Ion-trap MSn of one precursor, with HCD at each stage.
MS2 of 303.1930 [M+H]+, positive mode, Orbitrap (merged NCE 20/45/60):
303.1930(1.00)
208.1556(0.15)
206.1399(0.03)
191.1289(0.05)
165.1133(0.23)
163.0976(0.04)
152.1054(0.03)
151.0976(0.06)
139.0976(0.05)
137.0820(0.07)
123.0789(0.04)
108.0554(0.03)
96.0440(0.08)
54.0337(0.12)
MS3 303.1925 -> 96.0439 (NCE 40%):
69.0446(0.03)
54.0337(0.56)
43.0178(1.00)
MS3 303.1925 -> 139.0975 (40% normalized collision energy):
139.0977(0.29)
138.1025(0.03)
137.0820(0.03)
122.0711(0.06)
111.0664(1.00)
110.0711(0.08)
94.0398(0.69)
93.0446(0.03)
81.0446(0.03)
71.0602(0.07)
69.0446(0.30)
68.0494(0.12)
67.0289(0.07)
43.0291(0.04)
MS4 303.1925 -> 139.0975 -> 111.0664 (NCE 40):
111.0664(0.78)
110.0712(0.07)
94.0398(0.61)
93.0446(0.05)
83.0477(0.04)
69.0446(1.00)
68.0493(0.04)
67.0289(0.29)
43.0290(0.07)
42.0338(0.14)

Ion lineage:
C15H23N6O+ -(C10H17N5)-> C5H6NO+
C15H23N6O+ -(C9H12N2O)-> C6H11N4+ -(C2H4)-> C4H7N4+
Neutral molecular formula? C15H22N6O
Connectivity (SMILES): CCNc1nccc(N2CCN(Cc3cnoc3C)CC2)n1
